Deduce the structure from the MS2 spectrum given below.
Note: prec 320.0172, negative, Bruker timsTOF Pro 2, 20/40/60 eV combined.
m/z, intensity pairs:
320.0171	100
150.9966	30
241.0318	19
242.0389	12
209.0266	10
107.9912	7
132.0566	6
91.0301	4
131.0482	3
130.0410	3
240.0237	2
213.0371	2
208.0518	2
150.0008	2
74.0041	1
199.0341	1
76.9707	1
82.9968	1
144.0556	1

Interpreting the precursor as [M-H]- gives M = 320.0172 + 1.0073, i.e. 321.0245 Da.
At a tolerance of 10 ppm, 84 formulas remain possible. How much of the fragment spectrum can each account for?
C13H11N3O3S2 +0.9 ppm, 100%
C10H12FN3O4S2 -2.6 ppm, 100%
C8H6F3N7O2S -3.4 ppm, 100%
C10H9F2N3O5S +4.3 ppm, 100%
Tie-break: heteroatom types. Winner C13H11N3O3S2 (+0.9 ppm, RDBE 10); runner-up C10H12FN3O4S2 needs more element kinds.
MS2 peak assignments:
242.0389 C12H8N3OS-, loss of CH2O2S
241.0318 C12H7N3OS-, loss of CH3O2S
150.9966 C6H3N2OS-, loss of C7H7NO2S
132.0566 C7H6N3-, loss of C6H4O3S2
130.0410 C7H4N3-, loss of C6H6O3S2
107.9912 C5H2NS-, loss of C8H8N2O3S
Structural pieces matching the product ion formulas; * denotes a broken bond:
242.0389 *Nc1cccc(-c2noc(-c3ccsc3)n2)c1
241.0318 *Nc1cccc(-c2noc(-c3ccsc3)n2)c1
150.9966 *c1noc(-c2ccsc2)n1
Everything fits CS(=O)(=O)Nc1cccc(-c2noc(-c3ccsc3)n2)c1, a C13H11N3O3S2 molecule.
